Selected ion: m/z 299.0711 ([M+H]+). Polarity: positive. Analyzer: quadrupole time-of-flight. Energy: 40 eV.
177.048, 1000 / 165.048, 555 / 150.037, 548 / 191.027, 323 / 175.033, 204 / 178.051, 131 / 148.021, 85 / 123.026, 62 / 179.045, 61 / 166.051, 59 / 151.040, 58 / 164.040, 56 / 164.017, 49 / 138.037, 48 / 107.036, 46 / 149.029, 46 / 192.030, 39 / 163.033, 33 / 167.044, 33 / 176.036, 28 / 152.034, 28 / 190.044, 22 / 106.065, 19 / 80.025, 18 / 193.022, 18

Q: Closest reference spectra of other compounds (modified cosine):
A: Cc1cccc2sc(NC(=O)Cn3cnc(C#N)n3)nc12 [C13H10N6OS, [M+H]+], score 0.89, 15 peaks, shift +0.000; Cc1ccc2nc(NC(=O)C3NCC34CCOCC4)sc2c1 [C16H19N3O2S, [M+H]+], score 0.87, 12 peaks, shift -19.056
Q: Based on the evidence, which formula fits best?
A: C13H10N6OS
Q: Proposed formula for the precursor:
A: C13H11N6OS+
Q: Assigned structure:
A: Cc1ccc2nc(NC(=O)Cn3cnc(C#N)n3)sc2c1
